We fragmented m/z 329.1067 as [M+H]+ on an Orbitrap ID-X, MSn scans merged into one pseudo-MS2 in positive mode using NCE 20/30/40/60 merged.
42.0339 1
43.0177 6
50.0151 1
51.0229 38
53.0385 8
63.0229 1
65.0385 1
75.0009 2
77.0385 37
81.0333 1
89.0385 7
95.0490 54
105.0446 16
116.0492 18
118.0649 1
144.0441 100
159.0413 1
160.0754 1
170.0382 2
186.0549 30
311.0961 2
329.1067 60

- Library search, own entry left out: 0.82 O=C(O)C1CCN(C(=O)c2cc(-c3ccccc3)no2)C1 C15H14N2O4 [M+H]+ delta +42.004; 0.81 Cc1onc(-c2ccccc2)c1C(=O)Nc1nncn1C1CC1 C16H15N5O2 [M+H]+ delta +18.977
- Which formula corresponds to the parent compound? C16H16N4O2S
- Annotated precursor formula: C16H17N4O2S+
- Product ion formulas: 186.0549 C11H8NO2+; 144.0441 C9H6NO+; 116.0492 C8H6N+; 77.0385 C6H5+
- Notable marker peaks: 77.0385 = phenyl
- Detected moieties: amide, benzene ring
- Structure, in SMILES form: Cc1onc(-c2ccccc2)c1C(=O)Nc1nnc(C(C)C)s1
- Putative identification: 5-methyl-3-phenyl-N-[5-(propan-2-yl)-1,3,4-thiadiazol-2-yl]-1,2-oxazole-4-carboxamide
